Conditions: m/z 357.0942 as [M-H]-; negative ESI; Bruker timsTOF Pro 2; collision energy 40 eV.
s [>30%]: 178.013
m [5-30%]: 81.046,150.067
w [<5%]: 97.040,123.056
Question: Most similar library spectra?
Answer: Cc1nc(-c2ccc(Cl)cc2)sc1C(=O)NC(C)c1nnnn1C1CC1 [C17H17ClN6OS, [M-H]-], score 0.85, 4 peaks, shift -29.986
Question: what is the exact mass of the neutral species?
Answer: 358.1012
Question: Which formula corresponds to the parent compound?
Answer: C16H15FN6OS
Question: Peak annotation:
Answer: 178.013 C9H5FNS-
Question: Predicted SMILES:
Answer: c1(F)ccccc1-c1ncc(C(=O)NC(C)c2nnnn2C2CC2)s1
